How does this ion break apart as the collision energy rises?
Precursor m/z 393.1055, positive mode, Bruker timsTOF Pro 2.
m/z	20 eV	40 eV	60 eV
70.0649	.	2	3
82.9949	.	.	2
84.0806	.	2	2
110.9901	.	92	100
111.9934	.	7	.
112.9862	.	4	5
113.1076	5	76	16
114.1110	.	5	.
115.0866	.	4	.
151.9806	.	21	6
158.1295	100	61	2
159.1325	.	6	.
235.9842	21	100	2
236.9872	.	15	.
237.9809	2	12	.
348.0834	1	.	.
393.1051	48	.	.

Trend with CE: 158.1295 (C7H16N3O+) dominant early, 110.9901 (C5H3OS+) dominant late.
{"adduct": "[M+H]+", "fragments": "235.9842 C10H6NO2S2+; 158.1295 C7H16N3O+; 151.9806 C6H2NO2S+; 113.1076 C6H13N2+; 110.9901 C5H3OS+", "formula": "C17H20N4O3S2", "smiles": "NC(=O)CN1CCCN(C(=O)c2ccsc2NC(=O)c2cccs2)CC1"}
